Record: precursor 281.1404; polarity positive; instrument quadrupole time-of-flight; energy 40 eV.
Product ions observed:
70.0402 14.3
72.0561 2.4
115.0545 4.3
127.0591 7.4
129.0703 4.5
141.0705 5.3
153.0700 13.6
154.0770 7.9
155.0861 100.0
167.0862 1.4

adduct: [M+H]+
candidate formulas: C8H18ClFN8 (+1.5 ppm), C16H16N4O (+2.5 ppm), C15H21ClN2O (-4.0 ppm), C12H24O5S (-4.7 ppm), C12H22ClFN2O2 (-8.1 ppm); 20 CHNOPSFCl formulas within 10 ppm
formula: C16H16N4O
smiles: CC(NC(=O)Cn1cncn1)c1ccc2ccccc2c1
name: N-[1-(naphthalen-2-yl)ethyl]-2-(1H-1,2,4-triazol-1-yl)acetamide
